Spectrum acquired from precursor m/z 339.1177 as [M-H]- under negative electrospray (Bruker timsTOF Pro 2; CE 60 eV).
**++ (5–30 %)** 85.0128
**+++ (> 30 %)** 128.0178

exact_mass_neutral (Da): 340.1245. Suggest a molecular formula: C19H20N2O2S. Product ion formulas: 128.0178 C5H6NOS-. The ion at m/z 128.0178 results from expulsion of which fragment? C14H13NO. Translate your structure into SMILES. Cc1ccc2ccccc2c1NC(=O)CCn1c(C)c(C)sc1=O.
